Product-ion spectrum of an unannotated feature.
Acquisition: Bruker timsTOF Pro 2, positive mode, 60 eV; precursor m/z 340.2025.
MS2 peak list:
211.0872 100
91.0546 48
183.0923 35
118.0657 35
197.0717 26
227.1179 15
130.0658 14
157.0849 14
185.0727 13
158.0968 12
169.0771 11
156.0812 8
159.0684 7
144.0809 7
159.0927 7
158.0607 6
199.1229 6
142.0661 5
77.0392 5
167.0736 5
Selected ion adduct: [M+H]+. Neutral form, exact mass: 339.1947. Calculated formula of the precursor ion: C20H26N3O2+. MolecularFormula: C20H25N3O2. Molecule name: 5-[1-(4-methylphenyl)-5-(propan-2-yl)-1H-pyrazole-4-carbonyl]-5-azaspiro[2.4]heptan-7-ol. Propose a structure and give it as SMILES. Cc1ccc(-n2ncc(C(=O)N3CC(O)C4(CC4)C3)c2C(C)C)cc1.
